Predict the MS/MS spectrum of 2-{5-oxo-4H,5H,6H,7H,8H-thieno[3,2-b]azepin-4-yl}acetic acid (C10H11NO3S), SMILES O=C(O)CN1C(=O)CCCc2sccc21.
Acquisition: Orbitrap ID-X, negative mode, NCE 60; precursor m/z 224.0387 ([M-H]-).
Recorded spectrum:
41.0031 (int. 13)(C2HO-) 50.0035 (int. 19)(C3N-) 69.0345 (int. 31)(C4H5O-) 83.9914 (int. 100) 97.0118 (int. 10)(C5H5S-) 107.0504 (int. 13) 124.0228 (int. 10)(C6H6NS-) 125.0433 (int. 10)(C7H9S-)
